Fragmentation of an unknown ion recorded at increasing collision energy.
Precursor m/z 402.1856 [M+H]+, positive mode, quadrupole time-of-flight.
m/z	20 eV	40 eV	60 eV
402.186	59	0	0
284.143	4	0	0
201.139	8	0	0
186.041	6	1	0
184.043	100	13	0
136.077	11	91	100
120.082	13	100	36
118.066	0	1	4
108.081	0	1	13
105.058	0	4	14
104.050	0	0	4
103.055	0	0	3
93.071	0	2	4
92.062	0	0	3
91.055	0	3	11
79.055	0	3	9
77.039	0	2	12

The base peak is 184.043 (C8H10NO2S+) when the collision energy is low and 136.077 (C8H10NO+) when it is high.
1. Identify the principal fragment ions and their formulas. 184.043 C8H10NO2S+, 136.077 C8H10NO+, 120.082 C8H10N+, 108.081 C7H10N+, 105.058 C7H7N+, 91.055 C7H7+, 77.039 C6H5+
2. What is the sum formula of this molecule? C21H27N3O3S
3. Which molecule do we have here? 4-(dimethylamino)-N-{[1-(2-phenylacetyl)pyrrolidin-3-yl]methyl}benzene-1-sulfonamide
4. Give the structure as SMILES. CN(C)c1ccc(S(=O)(=O)NCC2CCN(C(=O)Cc3ccccc3)C2)cc1
